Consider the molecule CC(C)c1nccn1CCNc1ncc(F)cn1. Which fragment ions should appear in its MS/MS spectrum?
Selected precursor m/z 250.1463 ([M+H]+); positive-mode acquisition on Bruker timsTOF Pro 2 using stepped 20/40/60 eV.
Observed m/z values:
mz,intensity,formula
97.0203,6,C4H2FN2+
98.0405,8,
111.0922,9,C6H11N2+
113.0514,9,
114.0469,11,C4H5FN3+
140.0624,100,C6H7FN3+
250.1466,8,C12H17FN5+
